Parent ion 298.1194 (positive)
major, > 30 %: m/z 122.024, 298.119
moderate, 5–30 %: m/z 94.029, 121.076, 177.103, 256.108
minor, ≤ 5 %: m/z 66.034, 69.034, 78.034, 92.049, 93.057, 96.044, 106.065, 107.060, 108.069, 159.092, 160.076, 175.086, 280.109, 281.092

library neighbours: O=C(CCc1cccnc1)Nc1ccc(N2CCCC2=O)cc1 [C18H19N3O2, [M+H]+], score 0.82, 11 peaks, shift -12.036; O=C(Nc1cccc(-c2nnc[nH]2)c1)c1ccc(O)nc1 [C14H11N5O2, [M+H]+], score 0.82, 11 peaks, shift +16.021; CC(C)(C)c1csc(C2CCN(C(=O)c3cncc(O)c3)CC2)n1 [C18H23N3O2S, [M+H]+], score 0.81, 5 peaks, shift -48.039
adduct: [M+H]+
neutral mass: 297.1113
candidate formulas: C9H21ClN5O2P (-0.1 ppm), C16H15N3O3 (+2.6 ppm), C14H20NO4P (-2.9 ppm), C16H18ClF2N (+8.5 ppm); 31 CHNOPSFCl formulas within 10 ppm
formula: C16H15N3O3
fragments: 177.103 C10H13N2O+; 122.024 C6H4NO2+; 94.029 C5H4NO+
smiles: O=C(Nc1ccc(N2CCCC2=O)cc1)c1ccc(O)nc1
instrument: Bruker timsTOF Pro 2
collision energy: 20/40/60 eV combined
ccs: 165.1
